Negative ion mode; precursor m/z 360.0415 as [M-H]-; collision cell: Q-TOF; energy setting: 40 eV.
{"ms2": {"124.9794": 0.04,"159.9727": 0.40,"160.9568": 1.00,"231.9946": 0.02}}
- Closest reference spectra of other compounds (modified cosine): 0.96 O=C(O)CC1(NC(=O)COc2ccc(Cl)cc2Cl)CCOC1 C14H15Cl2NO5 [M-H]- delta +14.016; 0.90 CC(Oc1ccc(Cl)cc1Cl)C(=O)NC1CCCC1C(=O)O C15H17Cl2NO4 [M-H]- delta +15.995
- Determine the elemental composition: C15H17Cl2NO5
- Annotated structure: CC(Oc1ccc(Cl)cc1Cl)C(=O)NC1(CC(=O)O)CCOC1
- Name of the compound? 2-{3-[2-(2,4-dichlorophenoxy)propanamido]oxolan-3-yl}acetic acid
